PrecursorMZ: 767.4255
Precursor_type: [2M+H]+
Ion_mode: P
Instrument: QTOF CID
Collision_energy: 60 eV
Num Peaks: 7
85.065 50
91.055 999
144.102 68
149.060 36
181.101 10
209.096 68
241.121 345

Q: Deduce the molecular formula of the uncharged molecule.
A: C23H29NO4
Q: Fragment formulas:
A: 241.121 C16H17O2+, 209.096 C15H13O+, 149.060 C9H9O2+, 144.102 C7H14NO2+, 91.055 C7H7+, 85.065 C5H9O+
Q: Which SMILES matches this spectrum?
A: COc1cc(C(C)NC(=O)CC2CCCCO2)ccc1OCc1ccccc1
